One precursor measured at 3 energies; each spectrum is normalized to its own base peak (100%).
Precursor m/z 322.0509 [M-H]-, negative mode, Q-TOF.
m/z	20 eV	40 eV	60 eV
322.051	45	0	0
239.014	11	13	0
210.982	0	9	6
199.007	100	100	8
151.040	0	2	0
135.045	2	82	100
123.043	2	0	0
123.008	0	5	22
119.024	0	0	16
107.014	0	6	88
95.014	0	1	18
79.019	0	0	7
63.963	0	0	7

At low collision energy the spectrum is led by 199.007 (C8H7O4S-); at high energy, 135.045 (C8H7O2-) takes over.
Q: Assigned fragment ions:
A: 199.007 C8H7O4S-; 135.045 C8H7O2-; 107.014 C6H3O2-
Q: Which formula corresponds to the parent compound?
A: C13H13N3O5S
Q: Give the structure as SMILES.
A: O=S(=O)(Nc1noc(C2CC2)n1)c1ccc2c(c1)OCCO2
